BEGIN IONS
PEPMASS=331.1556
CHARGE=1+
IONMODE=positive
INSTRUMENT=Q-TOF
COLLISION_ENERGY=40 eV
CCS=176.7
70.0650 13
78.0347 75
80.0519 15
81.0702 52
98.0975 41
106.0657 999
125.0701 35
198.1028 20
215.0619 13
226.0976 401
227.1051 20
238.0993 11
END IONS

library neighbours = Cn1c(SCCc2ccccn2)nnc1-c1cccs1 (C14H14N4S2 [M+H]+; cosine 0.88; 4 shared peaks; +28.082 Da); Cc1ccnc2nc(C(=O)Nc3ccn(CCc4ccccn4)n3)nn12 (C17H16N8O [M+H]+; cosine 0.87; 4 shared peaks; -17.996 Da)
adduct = [M+H-H2O]+
candidate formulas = C20H20N4O2 (+0.8 ppm), C9H23ClF2N8O2 (-3.4 ppm), C16H16N10 (+8.5 ppm), C9H26Cl2N8O2 (+9.5 ppm); 62 CHNOPSFCl formulas within 10 ppm
formula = C20H20N4O2
fragments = 226.0976 C13H12N3O+; 125.0701 C6H9N2O+; 106.0657 C7H8N+; 78.0347 C5H4N+
smiles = Cc1cc(=O)c(C(=O)Nc2ccccc2NCCc2ccccn2)c[nH]1
